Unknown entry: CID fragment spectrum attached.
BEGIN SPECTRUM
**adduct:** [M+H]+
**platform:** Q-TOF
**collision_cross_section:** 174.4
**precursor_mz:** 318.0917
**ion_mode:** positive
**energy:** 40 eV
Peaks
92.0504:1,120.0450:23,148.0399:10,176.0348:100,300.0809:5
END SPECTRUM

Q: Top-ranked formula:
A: C15H15N3O3S
Q: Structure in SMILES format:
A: CCCc1csc(NC(=O)c2cccc3c2oc(=O)n3C)n1
Q: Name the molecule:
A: 3-methyl-2-oxo-N-(4-propyl-1,3-thiazol-2-yl)-2,3-dihydro-1,3-benzoxazole-7-carboxamide
